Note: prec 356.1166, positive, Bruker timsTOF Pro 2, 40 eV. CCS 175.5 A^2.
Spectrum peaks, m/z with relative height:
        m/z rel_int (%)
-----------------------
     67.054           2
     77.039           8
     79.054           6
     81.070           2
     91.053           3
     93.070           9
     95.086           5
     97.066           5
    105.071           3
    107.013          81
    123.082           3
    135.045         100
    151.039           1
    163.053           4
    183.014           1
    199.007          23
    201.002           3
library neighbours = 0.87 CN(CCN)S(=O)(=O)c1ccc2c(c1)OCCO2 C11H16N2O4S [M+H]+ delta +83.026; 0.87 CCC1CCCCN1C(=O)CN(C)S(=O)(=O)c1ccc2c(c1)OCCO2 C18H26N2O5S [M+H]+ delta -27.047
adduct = [M+H]+
formula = C16H21NO6S
fragments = 199.007 C8H7O4S+, 135.045 C8H7O2+, 107.013 C6H3O2+, 93.070 C7H9+, 77.039 C6H5+
diagnostic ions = 77.039 = phenyl
groups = alcohol, sulfonamide, benzene ring
smiles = O=S(=O)(NC1CC(O)C12CCOCC2)c1cccc2c1OCCO2
name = N-[(1R,3R)-3-hydroxy-7-oxaspiro[3.5]nonan-1-yl]-2,3-dihydro-1,4-benzodioxine-5-sulfonamide
